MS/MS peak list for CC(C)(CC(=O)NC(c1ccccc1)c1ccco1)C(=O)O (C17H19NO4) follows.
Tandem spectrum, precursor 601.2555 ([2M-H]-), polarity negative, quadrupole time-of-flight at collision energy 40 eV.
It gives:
strong (>30%): 300.124
medium (5-30%): 172.077 282.114
weak (<5%): 256.135
CCS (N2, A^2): 237.6
